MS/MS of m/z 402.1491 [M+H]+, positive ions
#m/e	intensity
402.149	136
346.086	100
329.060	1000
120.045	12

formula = C20H23N3O4S
fragments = 346.086 C16H16N3O4S+, 329.060 C16H13N2O4S+
smiles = CC(C)(C)NC(=O)c1ccc(NS(=O)(=O)c2ccc3c(c2)CCC(=O)N3)cc1
instrument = Bruker timsTOF Pro 2
collision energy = 20 eV
ccs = 210.7
